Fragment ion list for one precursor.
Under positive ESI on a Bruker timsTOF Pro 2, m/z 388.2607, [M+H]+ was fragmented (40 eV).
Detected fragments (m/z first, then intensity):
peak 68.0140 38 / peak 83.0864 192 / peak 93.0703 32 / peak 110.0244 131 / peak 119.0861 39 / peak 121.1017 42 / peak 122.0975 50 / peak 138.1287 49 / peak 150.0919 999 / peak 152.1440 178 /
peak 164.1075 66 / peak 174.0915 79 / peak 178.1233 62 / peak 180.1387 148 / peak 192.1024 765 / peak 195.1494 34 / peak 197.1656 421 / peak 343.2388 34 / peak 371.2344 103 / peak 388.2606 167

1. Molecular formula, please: C22H33N3O3
2. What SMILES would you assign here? Cc1onc(C2CCCCC2)c1C(=O)N1CCC2CC(CC(N)=O)CCC2C1
